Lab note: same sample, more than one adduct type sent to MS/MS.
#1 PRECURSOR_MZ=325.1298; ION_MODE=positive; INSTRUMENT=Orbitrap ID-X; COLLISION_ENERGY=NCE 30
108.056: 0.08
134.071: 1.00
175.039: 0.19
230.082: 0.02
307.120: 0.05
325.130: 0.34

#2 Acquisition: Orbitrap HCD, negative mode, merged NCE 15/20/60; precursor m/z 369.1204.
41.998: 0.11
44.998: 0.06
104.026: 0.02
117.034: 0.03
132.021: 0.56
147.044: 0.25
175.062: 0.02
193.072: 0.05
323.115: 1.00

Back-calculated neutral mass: 324.1225 from 325.1298 as [M+H]+; 324.1222 from 369.1204 as [M+HCOO]-.
Formula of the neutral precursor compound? C17H16N4O3
What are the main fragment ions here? from the [M+HCOO]- precursor, 323.115 C17H15N4O3-, 147.044 C9H7O2-, 41.998 CNO-
Report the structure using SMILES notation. COc1cccc2cc(C(=O)NC3CN(c4cnccn4)C3)oc12
Known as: 7-methoxy-N-[1-(pyrazin-2-yl)azetidin-3-yl]-1-benzofuran-2-carboxamide
